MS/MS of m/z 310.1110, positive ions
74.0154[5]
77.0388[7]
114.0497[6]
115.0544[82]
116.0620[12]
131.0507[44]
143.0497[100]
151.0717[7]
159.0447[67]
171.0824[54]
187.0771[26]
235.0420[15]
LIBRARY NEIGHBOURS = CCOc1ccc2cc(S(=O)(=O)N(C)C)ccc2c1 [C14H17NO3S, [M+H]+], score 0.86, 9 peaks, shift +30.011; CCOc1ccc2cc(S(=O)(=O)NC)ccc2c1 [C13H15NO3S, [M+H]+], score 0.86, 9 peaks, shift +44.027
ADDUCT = [M+H]+
CANDIDATE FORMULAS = C15H19NO4S (+0.8 ppm), C10H17ClF5N3 (+2.0 ppm), C15H17ClFN3O (-2.2 ppm), C10H14F3N5O3 (-3.7 ppm), C9H20N5O3PS (+4.1 ppm); 42 CHNOPSFCl formulas within 10 ppm
FORMULA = C15H19NO4S
FRAGMENTS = 235.0420 C12H11O3S+; 143.0497 C10H7O+; 116.0620 C9H8+; 115.0544 C9H7+; 77.0388 C6H5+
DIAGNOSTIC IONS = 77.0388 = phenyl
SMILES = OC(C)CNS(=O)(=O)c1ccc(OCC)c2ccccc12
INSTRUMENT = Bruker timsTOF Pro 2
COLLISION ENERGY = stepped 20/40/60 eV
CCS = 177.0
